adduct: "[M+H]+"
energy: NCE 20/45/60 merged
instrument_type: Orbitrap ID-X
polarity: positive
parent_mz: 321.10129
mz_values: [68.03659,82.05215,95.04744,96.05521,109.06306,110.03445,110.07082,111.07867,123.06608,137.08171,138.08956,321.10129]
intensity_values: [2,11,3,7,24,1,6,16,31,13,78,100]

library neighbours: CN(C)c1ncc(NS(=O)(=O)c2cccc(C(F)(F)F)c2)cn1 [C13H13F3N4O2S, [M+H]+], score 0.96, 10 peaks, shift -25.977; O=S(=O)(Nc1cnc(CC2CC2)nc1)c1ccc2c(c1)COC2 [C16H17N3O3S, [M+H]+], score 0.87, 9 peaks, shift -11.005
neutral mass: 320.0943
formula: C14H16N4O3S
name: N-[2-(dimethylamino)pyrimidin-5-yl]-2,3-dihydro-1-benzofuran-5-sulfonamide
smiles: N(c1cnc(N(C)C)nc1)S(=O)(=O)c1ccc2c(c1)CCO2
